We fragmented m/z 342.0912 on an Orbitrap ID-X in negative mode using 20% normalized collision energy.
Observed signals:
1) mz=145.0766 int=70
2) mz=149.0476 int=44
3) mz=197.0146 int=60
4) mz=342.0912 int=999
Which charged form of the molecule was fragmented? [M-H]-. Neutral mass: 343.0991. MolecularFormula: C17H17N3O3S. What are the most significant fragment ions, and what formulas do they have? 197.0146 C8H7NO3S-, 145.0766 C9H9N2-. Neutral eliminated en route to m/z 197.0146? C9H9N2. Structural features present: amide, benzene ring, imidazole. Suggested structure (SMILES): Cc1cc2ncn(S(=O)(=O)c3ccc(NC(C)=O)cc3)c2cc1C.
